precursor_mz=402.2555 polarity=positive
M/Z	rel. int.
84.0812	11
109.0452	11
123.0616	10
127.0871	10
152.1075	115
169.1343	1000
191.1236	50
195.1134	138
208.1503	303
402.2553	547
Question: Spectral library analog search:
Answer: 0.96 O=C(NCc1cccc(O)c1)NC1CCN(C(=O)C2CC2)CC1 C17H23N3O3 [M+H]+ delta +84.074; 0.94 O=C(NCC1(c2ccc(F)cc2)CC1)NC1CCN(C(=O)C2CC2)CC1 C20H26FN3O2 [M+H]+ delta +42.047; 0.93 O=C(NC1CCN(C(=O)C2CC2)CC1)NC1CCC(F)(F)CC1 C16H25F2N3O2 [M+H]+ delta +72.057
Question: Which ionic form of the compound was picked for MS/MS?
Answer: [M+H]+
Question: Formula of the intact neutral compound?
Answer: C23H32FN3O2
Question: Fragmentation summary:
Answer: 208.1503 C13H19FN+; 195.1134 C10H15N2O2+; 169.1343 C9H17N2O+
Question: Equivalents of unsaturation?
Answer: 9
Question: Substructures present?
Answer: amide; urea; benzene ring; piperidine; aryl fluoride
Question: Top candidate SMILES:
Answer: O=C(NCC1(c2cccc(F)c2)CCCCC1)NC1CCN(C(=O)C2CC2)CC1
Question: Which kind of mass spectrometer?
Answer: Bruker timsTOF Pro 2
Question: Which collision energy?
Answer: 20 eV
Question: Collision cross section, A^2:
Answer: 194.1
